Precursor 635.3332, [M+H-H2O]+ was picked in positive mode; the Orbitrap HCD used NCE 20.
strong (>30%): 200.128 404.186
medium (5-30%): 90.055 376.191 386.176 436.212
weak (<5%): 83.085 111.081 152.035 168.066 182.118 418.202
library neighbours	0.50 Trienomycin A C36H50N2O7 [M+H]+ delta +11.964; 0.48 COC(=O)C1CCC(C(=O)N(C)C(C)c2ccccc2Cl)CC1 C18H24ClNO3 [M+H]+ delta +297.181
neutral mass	652.3360
formula	C36H48N2O9
fragments	436.212 C26H30NO5+, 404.186 C25H26NO4+, 200.128 C10H18NO3+
class	Carboxylic acids and derivatives
smiles	COC1C=CC=CC=CCC(OC(=O)C(C)NC(=O)C2CCCCC2)C(C)C(O)C(C)=CCCC2=C(O)C(=O)C=C(NC(=O)C1)C2=O
name	Hydroxymycotrienin A
